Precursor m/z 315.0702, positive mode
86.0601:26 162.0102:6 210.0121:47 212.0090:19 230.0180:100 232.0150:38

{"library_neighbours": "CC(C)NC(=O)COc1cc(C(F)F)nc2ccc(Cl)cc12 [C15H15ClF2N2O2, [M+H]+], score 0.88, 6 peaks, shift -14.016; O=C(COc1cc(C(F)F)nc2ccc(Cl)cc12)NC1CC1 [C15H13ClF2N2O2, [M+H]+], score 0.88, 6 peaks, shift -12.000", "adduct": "[M+H]+", "neutral_mass": "314.0634", "candidate_formulas": "C14H13ClF2N2O2 (-1.4 ppm), C8H19N4O3PS2 (-2.2 ppm), C9H18N2O6S2 (+7.3 ppm), C20H8F2N2 (-8.4 ppm); 73 CHNOPSFCl formulas within 10 ppm", "formula": "C14H13ClF2N2O2", "fragments": "230.0180 C10H7ClF2NO+, 210.0121 C10H6ClFNO+, 162.0102 C9H5ClN+, 86.0601 C4H8NO+", "rdbe": "8", "groups": "amide; benzene ring; pyridine; aryl chloride", "smiles": "CCNC(=O)COc1cc(C(F)F)nc2ccc(Cl)cc12", "instrument": "Bruker timsTOF Pro 2", "collision_energy": "40 eV", "ccs": "170.0"}
